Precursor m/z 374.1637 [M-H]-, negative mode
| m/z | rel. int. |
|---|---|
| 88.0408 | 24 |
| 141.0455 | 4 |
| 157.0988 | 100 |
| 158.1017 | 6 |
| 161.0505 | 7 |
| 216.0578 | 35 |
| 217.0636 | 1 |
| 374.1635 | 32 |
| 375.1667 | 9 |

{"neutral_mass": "375.1707", "formula": "C18H22FN5O3", "fragments": "216.0578 C11H7FN3O-; 161.0505 C9H6FN2-; 157.0988 C7H13N2O2-; 141.0455 C9H5N2-; 88.0408 C3H6NO2-", "smiles": "COCC(=O)N1CCN(C(=O)NCc2ccc(-n3ccnc3)c(F)c2)CC1", "name": "N-{[3-fluoro-4-(1H-imidazol-1-yl)phenyl]methyl}-4-(2-methoxyacetyl)piperazine-1-carboxamide", "instrument": "Bruker timsTOF Pro 2", "collision_energy": "stepped 20/40/60 eV", "ccs": "198.4"}
